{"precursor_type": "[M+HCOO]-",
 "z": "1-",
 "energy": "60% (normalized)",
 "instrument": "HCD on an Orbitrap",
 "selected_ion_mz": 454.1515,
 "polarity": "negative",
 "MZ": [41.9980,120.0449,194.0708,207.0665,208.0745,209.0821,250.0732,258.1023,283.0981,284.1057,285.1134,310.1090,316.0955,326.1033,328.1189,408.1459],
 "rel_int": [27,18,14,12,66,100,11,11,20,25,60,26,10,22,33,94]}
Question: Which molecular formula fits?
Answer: C24H19N5O2
Question: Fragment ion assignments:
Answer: 408.1459 C24H18N5O2-, 328.1189 C19H14N5O-, 326.1033 C19H12N5O-, 120.0449 C7H6NO-, 41.9980 CNO-
Question: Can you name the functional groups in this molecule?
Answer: amide, aniline nitrogen, benzene ring, furan, imidazole
Question: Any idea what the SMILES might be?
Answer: O=C(NCc1ccco1)c1cccc(Nc2c(-c3ccccc3)nc3cnccn23)c1
Question: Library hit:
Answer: N-[(FURAN-2-YL)METHYL]-3-({2-PHENYLIMIDAZO[1,2-A]PYRAZIN-3-YL}AMINO)BENZAMIDE
